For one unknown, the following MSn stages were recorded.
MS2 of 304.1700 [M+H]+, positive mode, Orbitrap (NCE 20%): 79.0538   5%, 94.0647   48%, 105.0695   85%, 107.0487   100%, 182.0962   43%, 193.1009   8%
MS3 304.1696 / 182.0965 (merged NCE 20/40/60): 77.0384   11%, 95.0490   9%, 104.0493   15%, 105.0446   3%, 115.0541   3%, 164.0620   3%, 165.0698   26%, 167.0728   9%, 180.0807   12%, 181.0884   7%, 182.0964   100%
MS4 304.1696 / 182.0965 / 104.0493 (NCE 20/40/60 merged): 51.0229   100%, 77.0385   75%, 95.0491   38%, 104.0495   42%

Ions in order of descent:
C21H22NO+, minus C8H10O gives C13H12N+, minus C6H6 gives C7H6N+
{"formula": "C21H21NO", "smiles": "OC(CC(Nc1ccccc1)c1ccccc1)c1ccccc1"}
